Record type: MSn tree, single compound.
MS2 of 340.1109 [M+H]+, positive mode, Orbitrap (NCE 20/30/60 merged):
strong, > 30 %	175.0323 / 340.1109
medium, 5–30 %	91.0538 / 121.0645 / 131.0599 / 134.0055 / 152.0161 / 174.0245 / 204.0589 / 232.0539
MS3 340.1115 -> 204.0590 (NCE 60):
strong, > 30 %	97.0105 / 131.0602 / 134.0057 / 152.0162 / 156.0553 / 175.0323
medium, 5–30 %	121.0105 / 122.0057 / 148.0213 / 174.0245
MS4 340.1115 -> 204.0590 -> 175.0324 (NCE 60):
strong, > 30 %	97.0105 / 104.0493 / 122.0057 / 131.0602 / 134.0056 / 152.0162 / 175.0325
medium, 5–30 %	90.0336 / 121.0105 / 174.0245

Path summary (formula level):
C18H18N3O2S+ -(C8H8O2)-> C10H10N3S+ -(CH3N)-> C9H7N2S+
formula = C18H17N3O2S
smiles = Cc1ccccc1OCC(=O)NCc1nccnc1-c1ccsc1
